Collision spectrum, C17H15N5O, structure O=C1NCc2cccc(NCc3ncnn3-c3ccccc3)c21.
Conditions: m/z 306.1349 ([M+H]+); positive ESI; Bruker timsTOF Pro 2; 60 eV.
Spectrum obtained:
77.039 19
104.050 18
116.050 50
132.045 30
133.052 30
143.061 25
159.056 25
161.071 100
Collision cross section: 169.7
